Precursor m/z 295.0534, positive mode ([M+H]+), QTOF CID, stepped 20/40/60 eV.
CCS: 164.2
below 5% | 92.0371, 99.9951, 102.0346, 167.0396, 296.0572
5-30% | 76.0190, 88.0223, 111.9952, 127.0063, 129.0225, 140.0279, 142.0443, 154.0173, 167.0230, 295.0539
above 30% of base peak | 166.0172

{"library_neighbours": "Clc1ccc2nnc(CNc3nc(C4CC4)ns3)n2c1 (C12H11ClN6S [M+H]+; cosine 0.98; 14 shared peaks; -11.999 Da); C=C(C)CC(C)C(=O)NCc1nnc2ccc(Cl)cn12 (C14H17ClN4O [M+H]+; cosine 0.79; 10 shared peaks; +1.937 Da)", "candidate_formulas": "C11H11ClN6S (+2.3 ppm), C9H7FN8OS (+4.7 ppm), C7H9F2N6O3P (+6.6 ppm), C10H15ClN2O4S (+6.9 ppm); 67 CHNOPSFCl formulas within 10 ppm", "formula": "C11H11ClN6S", "fragments": "166.0172 C7H5ClN3+; 154.0173 C6H5ClN3+; 140.0279 C5H6N3S+", "smiles": "CCc1nsc(NCc2nnc3ccc(Cl)cn23)n1"}
